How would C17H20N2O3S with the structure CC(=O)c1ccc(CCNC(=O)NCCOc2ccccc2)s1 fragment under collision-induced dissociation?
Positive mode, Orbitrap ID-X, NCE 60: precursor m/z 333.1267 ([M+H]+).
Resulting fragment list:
# Ion m/z	Rel. Int.	Annotation
153.0366	26	C8H9OS+
138.0910	2	C8H12NO+
125.0415	5	C7H9S+
111.0259	9	C6H7S+
87.0549	9	C3H7N2O+
44.0492	100	C2H6N+
43.0176	14	C2H3O+
